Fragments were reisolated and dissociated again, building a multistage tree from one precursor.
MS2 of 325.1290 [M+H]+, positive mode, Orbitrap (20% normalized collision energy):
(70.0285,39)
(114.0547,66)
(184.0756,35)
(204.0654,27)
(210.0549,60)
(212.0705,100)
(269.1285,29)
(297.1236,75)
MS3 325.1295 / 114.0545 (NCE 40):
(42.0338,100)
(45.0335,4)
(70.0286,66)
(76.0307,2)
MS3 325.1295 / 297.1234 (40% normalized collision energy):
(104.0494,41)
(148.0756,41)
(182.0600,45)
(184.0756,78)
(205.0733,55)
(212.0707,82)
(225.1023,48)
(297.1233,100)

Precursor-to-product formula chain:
C17H17N4O3+, minus C12H9N3O gives C5H8NO2+
C17H17N4O3+, minus N2 gives C17H17N2O3+
FORMULA: C17H16N4O3
SMILES: O=C(c1nnn(-c2ccccc2)c1-c1ccco1)N1CCOCC1
